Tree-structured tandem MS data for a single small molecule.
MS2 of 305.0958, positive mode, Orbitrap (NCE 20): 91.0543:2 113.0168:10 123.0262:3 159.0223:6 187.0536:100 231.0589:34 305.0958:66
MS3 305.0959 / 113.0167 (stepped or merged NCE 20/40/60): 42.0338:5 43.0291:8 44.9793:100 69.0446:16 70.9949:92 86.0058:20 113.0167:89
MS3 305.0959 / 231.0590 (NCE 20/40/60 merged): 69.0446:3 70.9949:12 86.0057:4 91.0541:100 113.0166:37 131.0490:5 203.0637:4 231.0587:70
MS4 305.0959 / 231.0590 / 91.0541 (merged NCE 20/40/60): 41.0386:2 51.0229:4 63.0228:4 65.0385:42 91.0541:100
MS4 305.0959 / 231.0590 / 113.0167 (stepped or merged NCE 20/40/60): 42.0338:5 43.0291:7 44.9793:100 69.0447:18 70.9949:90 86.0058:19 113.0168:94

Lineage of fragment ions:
C15H17N2O3S+, minus C11H12O3 gives C4H5N2S+
C15H17N2O3S+, minus C3H6O2 gives C12H11N2OS+, minus C5H4N2OS gives C7H7+
C15H17N2O3S+, minus C3H6O2 gives C12H11N2OS+, minus C8H6O gives C4H5N2S+
adduct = [M+H]+
formula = C15H16N2O3S
smiles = CCOC(=O)Cc1csc(NC(=O)Cc2ccccc2)n1
